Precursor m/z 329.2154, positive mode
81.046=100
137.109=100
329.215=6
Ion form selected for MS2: [M+H]+. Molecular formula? C16H26F2N4O. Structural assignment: CC(C)(C)n1cc(CN2CCCCC2C(=O)NCC(F)F)cn1. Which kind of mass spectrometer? Bruker timsTOF Pro 2. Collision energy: stepped 20/40/60 eV. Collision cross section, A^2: 180.9.
